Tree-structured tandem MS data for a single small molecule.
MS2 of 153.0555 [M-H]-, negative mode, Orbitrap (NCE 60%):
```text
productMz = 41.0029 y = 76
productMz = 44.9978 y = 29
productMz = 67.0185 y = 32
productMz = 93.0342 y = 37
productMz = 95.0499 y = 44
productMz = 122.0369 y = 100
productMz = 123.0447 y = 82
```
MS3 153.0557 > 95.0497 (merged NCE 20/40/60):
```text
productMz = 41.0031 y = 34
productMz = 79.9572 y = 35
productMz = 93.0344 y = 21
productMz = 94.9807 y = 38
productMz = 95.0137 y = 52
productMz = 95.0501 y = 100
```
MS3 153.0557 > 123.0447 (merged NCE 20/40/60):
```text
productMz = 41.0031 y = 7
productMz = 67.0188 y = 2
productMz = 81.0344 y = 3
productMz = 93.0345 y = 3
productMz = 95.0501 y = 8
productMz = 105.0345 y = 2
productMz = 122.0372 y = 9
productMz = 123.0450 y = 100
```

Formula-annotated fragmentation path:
C8H9O3- -(C2H2O2)-> C6H7O-
C8H9O3- -(CH2O)-> C7H7O2-
- What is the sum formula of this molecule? C8H10O3
- Molecule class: Benzenoids > Phenols > Tyrosols and derivatives
- Structure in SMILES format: OCCc1ccc(O)c(O)c1
- Assigned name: Hydroxytyrosol
- Identify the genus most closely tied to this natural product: Olea
